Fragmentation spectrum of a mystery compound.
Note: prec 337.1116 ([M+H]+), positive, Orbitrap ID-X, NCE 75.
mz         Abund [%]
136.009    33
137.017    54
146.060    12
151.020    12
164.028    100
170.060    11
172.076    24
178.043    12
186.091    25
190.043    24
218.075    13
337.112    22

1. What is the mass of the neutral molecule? 336.1045
2. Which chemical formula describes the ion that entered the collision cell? C18H17N4OS+
3. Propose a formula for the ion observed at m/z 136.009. C6H4N2S+
4. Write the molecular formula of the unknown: C18H16N4OS
5. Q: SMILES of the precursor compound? c1ccc2oc(C3CCCN(c4nc5cnccc5s4)C3)nc2c1
